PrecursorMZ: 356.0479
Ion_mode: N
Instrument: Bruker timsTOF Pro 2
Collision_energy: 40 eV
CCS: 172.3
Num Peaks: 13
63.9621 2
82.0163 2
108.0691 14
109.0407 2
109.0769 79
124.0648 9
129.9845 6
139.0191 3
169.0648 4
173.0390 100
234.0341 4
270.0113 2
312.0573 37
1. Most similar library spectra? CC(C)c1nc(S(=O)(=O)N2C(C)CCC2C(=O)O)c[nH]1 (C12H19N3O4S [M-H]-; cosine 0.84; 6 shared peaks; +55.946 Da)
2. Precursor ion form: [M-H]-
3. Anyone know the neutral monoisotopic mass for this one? 357.0550
4. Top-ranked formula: C14H16ClN3O4S
5. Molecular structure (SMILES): Cc1ccc(Cl)c(C(=O)O)c1NS(=O)(=O)c1cn(C(C)C)cn1
